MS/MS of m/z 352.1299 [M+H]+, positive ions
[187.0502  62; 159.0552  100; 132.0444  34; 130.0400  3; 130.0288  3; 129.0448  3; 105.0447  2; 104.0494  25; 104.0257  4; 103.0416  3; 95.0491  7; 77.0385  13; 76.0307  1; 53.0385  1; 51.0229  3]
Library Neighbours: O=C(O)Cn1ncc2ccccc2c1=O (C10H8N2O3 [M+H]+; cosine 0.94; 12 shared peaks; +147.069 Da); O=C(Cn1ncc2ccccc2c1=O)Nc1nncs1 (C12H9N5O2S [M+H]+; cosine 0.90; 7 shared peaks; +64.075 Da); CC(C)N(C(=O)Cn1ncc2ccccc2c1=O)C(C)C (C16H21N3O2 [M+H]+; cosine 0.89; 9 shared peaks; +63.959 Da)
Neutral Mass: 351.1219
Formula: C19H17N3O4
Fragments: 187.0502 C10H7N2O2+, 159.0552 C9H7N2O+, 77.0385 C6H5+
Smiles: O=C(Cn1ncc2ccccc2c1=O)NC(Cc1ccccc1)C(=O)O
Instrument: Orbitrap ID-X, MSn scans merged into one pseudo-MS2
Collision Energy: merged NCE 15/20/40/60
